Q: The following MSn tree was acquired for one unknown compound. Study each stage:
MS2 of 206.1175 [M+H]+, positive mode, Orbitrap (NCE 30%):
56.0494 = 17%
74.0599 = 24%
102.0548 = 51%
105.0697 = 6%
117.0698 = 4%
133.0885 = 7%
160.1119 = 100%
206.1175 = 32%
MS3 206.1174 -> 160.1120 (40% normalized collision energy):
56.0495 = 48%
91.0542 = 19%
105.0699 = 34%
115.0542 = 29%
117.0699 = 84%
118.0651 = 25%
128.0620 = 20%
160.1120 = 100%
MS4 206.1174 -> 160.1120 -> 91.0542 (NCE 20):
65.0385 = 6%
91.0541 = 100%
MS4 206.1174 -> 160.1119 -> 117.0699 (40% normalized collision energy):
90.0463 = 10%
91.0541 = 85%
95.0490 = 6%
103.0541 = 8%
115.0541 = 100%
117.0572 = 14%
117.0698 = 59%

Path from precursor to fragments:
C12H16NO2+ -(CH2O2)-> C11H14N+ -(C4H7N)-> C7H7+
C12H16NO2+ -(CH2O2)-> C11H14N+ -(C2H5N)-> C9H9+
- What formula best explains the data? C12H15NO2
- Canonical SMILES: C1CN(C(C)C(=O)O)Cc2ccccc21
